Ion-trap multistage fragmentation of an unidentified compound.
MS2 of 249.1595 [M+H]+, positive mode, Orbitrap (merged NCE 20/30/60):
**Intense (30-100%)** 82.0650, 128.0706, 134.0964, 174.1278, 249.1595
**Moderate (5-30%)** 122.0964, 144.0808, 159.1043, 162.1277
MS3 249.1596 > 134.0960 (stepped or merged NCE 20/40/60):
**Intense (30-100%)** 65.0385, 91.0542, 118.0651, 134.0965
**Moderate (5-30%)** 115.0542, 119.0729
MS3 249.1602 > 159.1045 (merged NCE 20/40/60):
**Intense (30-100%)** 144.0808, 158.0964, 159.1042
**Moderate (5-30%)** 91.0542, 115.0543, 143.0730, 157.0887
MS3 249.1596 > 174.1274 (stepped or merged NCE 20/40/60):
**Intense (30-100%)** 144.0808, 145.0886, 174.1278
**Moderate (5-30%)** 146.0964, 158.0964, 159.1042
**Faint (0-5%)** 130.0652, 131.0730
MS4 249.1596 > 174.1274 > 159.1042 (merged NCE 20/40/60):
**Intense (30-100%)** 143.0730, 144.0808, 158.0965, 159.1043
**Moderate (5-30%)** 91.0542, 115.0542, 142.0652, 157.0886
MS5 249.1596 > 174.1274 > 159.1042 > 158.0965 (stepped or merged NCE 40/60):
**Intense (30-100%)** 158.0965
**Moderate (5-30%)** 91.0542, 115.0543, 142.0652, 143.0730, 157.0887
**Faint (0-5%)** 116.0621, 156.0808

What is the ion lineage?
C14H21N2O2+ -(C5H9NO2)-> C9H12N+
C14H21N2O2+ -(C3H8NO2)-> C11H13N+
C14H21N2O2+ -(C2H5NO2)-> C12H16N+ -(CH3)-> C11H13N+ -(H)-> C11H12N+
1. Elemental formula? C14H20N2O2
2. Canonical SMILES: CCC1CN(C)c2ccccc2CN1CC(=O)O
